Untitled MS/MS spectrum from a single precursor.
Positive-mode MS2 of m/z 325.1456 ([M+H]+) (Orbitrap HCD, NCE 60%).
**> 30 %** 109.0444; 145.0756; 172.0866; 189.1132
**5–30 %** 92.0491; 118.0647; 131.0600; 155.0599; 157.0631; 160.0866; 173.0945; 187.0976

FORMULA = C18H17FN4O
GROUPS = amide, benzene ring, pyridine, pyrazole, aryl fluoride
SMILES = Cn1nccc1-c1cncc(CNC(=O)Cc2ccc(F)cc2)c1
